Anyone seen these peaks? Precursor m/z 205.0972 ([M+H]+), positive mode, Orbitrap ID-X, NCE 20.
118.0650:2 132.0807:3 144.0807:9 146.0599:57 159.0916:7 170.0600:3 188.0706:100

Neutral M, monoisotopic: 204.0899
Candidate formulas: C11H12N2O2 (+0.2 ppm), C6H13ClN6 (+4.4 ppm)
Formula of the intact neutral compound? C11H12N2O2
Fragment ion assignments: 188.0706 C11H10NO2+, 159.0916 C10H11N2+, 144.0807 C10H10N+
Observed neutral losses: H3N (ammonia) to 188.0706; CH2O2 (formic acid (or H2O + CO)) to 159.0916
What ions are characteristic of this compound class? 159.0916 = tryptophan immonium
Name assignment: tryptophan
Structural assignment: NC(Cc1c[nH]c2ccccc12)C(=O)O
